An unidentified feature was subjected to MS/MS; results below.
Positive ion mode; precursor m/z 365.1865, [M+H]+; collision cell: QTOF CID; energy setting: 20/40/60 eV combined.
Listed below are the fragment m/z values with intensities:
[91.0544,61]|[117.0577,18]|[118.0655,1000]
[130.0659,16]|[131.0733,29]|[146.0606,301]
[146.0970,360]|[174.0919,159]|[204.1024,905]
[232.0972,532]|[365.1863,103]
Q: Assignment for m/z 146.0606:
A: C9H8NO+
Q: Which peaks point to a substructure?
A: 91.0544 = benzyl/tropylium
Q: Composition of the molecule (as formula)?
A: C22H24N2O3
Q: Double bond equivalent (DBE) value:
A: 12
Q: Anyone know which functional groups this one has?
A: amide, benzene ring
Q: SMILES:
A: O=C(COCC(=O)N1CCCc2ccccc21)N1CCCc2ccccc21
Q: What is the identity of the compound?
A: 2-[2-oxo-2-(1,2,3,4-tetrahydroquinolin-1-yl)ethoxy]-1-(1,2,3,4-tetrahydroquinolin-1-yl)ethan-1-one
